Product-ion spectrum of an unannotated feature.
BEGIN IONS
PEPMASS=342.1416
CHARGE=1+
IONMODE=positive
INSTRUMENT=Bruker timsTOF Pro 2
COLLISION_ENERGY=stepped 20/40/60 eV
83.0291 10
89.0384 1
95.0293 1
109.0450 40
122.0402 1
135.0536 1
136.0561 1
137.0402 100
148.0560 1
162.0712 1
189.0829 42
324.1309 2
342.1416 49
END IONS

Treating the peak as [M+H]+ leaves a neutral of 342.1416 - 1.0073 = 341.1343 Da.
Of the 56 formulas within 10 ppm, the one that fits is C19H17F2N3O (+1.0 ppm, RDBE 12).
Reading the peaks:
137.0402 C8H6FO+, loss of C11H12FN3
109.0450 C7H6F+, loss of C12H12FN3O; fluorobenzyl
ID: c1(CCNC(=O)c2cccc(C)c2F)ccn(-c2ccc(F)cc2)n1  FORMULA: C19H17F2N3O
Similar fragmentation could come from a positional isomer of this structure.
